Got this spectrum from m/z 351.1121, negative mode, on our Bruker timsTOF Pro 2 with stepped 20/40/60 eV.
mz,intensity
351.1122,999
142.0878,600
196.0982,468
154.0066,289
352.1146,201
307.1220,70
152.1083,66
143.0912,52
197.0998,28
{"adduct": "[M-H]-", "neutral_mass": "352.1190", "precursor_ion": "C17H20ClN2O4-", "fragments": "307.1220 C16H20ClN2O2-, 196.0982 C10H14NO3-, 154.0066 C7H5ClNO-, 152.1083 C9H14NO-, 142.0878 C7H12NO2-", "neutral_losses": "CO2 (carbon dioxide) to 307.1220", "formula": "C17H21ClN2O4", "rdbe": "8", "groups": "carboxylic acid, amide, benzene ring, aryl chloride", "smiles": "O=C(CCNC(=O)c1ccc(Cl)cc1)NC1(C(=O)O)CCCCC1"}
